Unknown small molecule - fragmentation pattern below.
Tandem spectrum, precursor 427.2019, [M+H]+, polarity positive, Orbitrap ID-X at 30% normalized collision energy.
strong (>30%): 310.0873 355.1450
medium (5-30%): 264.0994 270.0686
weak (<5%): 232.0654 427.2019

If [M+H]+ is correct, the neutral compound is 427.2019 - 1.0073 = 426.1946 Da.
There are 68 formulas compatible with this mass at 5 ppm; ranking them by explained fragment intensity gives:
C20H26N8OS -1.0 ppm, 100%
C22H29F3N2OS -1.5 ppm, 100%
C22H27ClN6O +2.7 ppm, 100%
C12H30N10O3S2 +0.6 ppm, 99%
Explained-intensity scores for C20H26N8OS and C22H27ClN6O are indistinguishable; the molecular formula is C20H26N8OS (-1.0 ppm, RDBE 12).
Proposed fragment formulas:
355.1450 C16H19N8S+, loss of C4H8O
310.0873 C14H12N7S+, loss of C6H15NO
Suggested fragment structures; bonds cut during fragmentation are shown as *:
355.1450 *N(CC)Cc1cc(Nc2nc(C)cn3c(-c4cn[nH]c4)cnc23)sn1
310.0873 *Cc1cc(Nc2nc(C)cn3c(-c4cn[nH]c4)cnc23)sn1
The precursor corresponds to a C20H26N8OS species with structure CCN(Cc1cc(Nc2nc(C)cn3c(-c4cn[nH]c4)cnc23)sn1)C(C)(C)CO.
What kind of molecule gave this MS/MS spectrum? Organoheterocyclic compounds > Imidazopyrazines
